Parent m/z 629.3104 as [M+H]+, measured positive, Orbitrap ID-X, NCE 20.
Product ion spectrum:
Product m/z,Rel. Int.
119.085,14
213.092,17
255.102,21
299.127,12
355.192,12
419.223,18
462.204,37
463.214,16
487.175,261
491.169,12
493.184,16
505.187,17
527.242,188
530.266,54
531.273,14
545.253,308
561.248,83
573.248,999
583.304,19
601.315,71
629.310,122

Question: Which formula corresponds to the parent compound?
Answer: C38H44O8
Question: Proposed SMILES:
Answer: C=C(C)C1CCC2(C)CC1c1c(O)c3c(c(CC=C(C)C)c1O2)OC12C(=CC4CC1C(C)(C)OC2(CC=C(C)C(=O)O)C4=O)C3=O
Question: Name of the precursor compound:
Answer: Gambogellic Acid
